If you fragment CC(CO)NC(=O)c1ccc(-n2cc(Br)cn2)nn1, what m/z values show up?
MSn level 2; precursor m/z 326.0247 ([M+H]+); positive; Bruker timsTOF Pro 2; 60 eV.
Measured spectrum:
strong (>30%): 171.950 104.026 77.015
medium (5-30%): 116.037
